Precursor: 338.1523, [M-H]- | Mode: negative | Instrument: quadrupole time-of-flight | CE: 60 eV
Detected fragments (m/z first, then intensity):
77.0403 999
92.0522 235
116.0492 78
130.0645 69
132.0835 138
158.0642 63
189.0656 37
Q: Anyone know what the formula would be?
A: C19H21N3O3
Q: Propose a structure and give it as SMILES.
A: O=C(NCCc1cccnc1)C1COCC(=O)N1Cc1ccccc1
